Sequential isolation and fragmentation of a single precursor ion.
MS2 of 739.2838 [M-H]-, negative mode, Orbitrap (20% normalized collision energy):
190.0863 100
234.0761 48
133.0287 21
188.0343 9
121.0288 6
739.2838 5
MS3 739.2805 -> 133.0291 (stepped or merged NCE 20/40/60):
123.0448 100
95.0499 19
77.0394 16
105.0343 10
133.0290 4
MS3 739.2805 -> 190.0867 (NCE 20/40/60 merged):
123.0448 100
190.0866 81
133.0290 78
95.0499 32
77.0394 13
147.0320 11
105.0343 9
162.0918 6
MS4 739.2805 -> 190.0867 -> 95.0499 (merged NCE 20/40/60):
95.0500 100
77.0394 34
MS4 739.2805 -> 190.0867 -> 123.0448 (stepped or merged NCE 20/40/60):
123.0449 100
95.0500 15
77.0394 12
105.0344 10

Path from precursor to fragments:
C37H47N4O8S2- -(C29H42N4O6S2)-> C8H5O2-
C37H47N4O8S2- -(C26H35N3O6S2)-> C11H12NO2- -(C5H5NO)-> C6H7O-
Empirical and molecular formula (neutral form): C37H48N4O8S2
What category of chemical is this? Carboxylic acids and derivatives / Amino acids, peptides, and analogues
What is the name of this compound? Odevixibat
What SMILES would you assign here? C(CCC)C1(CCCC)CN(c2ccccc2)c2cc(SC)c(OCC(=O)NC(C(=O)NC(CC)C(=O)O)c3ccc(O)cc3)cc2S(=O)(=O)N1
